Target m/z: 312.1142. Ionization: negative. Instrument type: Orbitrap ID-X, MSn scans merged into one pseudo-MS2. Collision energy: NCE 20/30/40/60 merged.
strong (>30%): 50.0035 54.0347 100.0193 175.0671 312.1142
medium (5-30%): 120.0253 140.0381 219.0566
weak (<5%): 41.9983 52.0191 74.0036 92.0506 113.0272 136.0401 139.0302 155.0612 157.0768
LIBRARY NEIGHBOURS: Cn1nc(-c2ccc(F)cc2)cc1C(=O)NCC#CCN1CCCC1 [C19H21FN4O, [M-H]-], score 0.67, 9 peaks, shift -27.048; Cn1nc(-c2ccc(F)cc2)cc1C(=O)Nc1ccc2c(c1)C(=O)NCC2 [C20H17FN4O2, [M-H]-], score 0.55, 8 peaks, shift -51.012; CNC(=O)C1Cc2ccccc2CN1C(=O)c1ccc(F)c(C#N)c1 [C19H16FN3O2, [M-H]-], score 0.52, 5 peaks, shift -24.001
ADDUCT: [M-H]-
FORMULA: C17H16FN3O2
GROUPS: amide; benzene ring; furan; pyrazole; aryl fluoride
SMILES: C(Cc1ccoc1)NC(=O)c1cc(-c2ccc(F)cc2)nn1C
